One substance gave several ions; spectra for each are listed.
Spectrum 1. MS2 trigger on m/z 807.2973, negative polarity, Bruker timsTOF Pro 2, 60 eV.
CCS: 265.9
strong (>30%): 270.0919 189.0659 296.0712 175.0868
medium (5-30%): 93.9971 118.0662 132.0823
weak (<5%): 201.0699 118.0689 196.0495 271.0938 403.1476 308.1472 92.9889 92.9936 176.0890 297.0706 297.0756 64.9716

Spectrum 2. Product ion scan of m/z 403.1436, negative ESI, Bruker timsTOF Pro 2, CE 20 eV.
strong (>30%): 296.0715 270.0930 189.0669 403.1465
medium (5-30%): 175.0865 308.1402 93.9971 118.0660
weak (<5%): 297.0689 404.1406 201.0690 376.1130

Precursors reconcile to 404.1523 from 807.2973 as [2M-H]-, 404.1509 from 403.1436 as [M-H]-.
Which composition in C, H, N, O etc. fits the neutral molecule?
C19H24N4O4S
What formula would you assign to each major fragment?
from the [2M-H]- precursor, 296.0712 C12H14N3O4S-; 270.0919 C11H16N3O3S-; 175.0868 C10H11N2O-; 118.0662 C8H8N-; 93.9971 CH4NO2S-
Candidate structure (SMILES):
CNS(=O)(=O)Cc1ccc(CNC(=O)CNC(=O)NCc2ccccc2)cc1
